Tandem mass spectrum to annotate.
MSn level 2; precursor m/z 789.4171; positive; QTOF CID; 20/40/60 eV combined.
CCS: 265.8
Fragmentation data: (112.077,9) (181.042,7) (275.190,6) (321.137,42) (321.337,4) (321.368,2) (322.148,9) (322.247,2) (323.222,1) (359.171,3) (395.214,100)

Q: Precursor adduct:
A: [2M+H]+
Q: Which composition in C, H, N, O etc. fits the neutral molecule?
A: C19H30N4O3S
Q: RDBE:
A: 7
Q: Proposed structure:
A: CC(C)(C)S(=O)(=O)c1ccc(N2CCN(C3CCNC(=O)CC3)CC2)cn1
